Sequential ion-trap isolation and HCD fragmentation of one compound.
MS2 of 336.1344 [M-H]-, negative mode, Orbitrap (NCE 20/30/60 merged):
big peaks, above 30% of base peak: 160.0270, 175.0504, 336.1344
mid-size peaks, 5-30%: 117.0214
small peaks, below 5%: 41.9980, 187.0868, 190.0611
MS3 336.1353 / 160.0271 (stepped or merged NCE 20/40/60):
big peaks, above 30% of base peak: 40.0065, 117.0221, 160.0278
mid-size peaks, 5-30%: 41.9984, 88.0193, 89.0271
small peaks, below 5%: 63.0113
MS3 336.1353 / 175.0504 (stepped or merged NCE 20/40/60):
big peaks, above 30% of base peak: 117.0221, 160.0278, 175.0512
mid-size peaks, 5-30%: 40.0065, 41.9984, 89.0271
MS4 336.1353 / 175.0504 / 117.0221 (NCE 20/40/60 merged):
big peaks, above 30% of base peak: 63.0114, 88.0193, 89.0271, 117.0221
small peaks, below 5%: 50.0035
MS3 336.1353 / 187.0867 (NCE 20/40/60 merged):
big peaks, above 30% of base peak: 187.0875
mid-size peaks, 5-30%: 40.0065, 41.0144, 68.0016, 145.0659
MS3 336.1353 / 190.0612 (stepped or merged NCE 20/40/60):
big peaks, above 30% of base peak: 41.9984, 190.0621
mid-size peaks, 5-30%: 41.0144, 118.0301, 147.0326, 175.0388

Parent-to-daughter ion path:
C19H18N3O3-, minus C8H7NO2 gives C11H11N2O-
C19H18N3O3-, minus C10H10O gives C9H8N3O2-
FORMULA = C19H19N3O3
SMILES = COc1ccc(C(=O)Nc2nnc(Cc3ccc(C)cc3C)o2)cc1
